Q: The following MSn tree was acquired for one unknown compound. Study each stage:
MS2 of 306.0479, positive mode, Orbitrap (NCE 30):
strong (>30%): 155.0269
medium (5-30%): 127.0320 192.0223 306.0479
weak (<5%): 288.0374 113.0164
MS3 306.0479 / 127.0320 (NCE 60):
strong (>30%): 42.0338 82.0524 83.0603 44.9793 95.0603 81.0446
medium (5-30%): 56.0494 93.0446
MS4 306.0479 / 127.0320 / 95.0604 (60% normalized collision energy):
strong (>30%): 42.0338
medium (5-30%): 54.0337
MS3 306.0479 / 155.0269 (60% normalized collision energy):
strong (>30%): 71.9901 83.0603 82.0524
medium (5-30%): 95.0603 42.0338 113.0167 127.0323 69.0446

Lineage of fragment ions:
C12H12N5OS2+, minus C7H5N3OS gives C5H7N2S+, minus S gives C5H7N2+
C12H12N5OS2+, minus C6H5N3S gives C6H7N2OS+
Question: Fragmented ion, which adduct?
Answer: [M+H]+
Question: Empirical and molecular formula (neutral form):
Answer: C12H11N5OS2
Question: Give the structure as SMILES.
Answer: c12cccc(NC(=O)CSc3nccn3C)c1nsn2
